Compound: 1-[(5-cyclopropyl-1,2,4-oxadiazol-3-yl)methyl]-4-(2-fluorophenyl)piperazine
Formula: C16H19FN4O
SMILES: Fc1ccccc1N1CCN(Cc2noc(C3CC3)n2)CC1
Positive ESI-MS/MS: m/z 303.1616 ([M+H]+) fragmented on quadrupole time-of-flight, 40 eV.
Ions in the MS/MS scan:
intense at m/z 70.0656 / 122.0411 / 150.0723 / 178.0910 / 193.1142.
moderate at m/z 109.0455 / 138.0729 / 163.0681 / 177.0833.
faint at m/z 95.0303 / 165.0833 / 191.0971.
CCS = 174.5
